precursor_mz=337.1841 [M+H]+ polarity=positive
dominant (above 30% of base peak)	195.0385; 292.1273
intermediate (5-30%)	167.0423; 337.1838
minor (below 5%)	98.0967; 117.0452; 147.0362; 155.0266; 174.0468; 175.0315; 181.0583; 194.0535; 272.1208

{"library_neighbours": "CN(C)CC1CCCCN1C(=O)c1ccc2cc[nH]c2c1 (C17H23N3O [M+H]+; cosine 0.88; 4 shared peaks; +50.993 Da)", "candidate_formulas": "C17H22F2N4O (+2.0 ppm), C17H25FN4S (-4.7 ppm), C11H24F4N4O3 (-4.8 ppm); 31 CHNOPSFCl formulas within 10 ppm", "formula": "C17H22F2N4O", "fragments": "292.1273 C15H16F2N3O+; 194.0535 C9H6F2N3+; 175.0315 C9H4FN2O+; 167.0423 C8H5F2N2+", "rdbe": "8", "smiles": "CN(C)CC1CCCCN1C(=O)c1cccc2[nH]c(C(F)F)nc12", "instrument": "Bruker timsTOF Pro 2", "collision_energy": "stepped 20/40/60 eV", "ccs": "173.3"}
